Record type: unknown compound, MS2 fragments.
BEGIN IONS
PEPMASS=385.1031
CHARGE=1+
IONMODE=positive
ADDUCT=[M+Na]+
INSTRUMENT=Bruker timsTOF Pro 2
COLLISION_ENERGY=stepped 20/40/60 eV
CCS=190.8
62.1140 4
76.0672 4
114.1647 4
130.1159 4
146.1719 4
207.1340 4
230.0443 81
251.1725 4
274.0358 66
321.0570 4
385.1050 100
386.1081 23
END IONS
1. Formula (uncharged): C17H19ClN4O3
2. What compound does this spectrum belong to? (2R)-1-[1-(2-chlorophenyl)-5-ethyl-1H-1,2,4-triazole-3-carbonyl]piperidine-2-carboxylic acid
3. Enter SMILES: C1CCN(C(=O)c2nc(CC)n(-c3ccccc3Cl)n2)C(C(=O)O)C1
